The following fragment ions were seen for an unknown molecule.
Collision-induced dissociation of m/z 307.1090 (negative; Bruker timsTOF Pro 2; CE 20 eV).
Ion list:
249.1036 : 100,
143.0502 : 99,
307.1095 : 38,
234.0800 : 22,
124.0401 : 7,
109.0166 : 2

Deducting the [M-H]- adduct from the precursor gives 307.1090 + 1.0073 = 308.1163 Da.
Searched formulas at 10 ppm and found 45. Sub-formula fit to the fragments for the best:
C18H16N2O3 +0.6 ppm, 100%
C8H14F2N8O3 +1.9 ppm, 100%
C13H17ClN6O +3.4 ppm, 100%
Candidate C18H16N2O3 preferred (+0.6 ppm, RDBE 12); candidates such as C8H14F2N8O3 achieve the same coverage only with more heteroatom kinds.
Assigned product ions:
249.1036 C16H13N2O-, loss of C2H2O2
143.0502 C10H7O-, loss of C8H8N2O2
Substructure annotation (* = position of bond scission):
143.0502 *Oc1ccc2ccccc2c1
So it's COc1ccc(NC(=O)COc2ccc3ccccc3c2)cn1, which fits C18H16N2O3.
